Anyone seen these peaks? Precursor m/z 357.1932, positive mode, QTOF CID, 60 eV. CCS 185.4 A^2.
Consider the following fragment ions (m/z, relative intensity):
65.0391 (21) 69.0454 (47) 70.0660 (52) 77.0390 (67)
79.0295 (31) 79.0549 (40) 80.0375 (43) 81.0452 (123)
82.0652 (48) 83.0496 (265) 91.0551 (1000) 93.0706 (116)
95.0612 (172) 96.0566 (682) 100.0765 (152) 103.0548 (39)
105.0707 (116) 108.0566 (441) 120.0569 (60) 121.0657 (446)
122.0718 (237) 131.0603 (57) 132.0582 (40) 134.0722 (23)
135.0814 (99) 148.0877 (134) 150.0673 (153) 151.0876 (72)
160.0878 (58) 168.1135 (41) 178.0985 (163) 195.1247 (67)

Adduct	[M+H]+
Diagnostic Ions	91.0551 = benzyl/tropylium
Formula	C19H24N4O3
Rdbe	10
Smiles	c1cncnc1NC1COCCC1NC(=O)CCc1ccccc1OC
